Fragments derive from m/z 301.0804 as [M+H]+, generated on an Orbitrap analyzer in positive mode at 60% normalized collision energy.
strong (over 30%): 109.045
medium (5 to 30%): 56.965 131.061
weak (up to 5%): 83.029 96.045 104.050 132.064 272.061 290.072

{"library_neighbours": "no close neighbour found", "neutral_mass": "300.0733", "formula": "C16H13FN2OS", "precursor_ion": "C16H14FN2OS+", "diagnostic_ions": "109.045 = fluorobenzyl", "smiles": "Cn1c(SCc2ccccc2F)nc2ccccc2c1=O"}
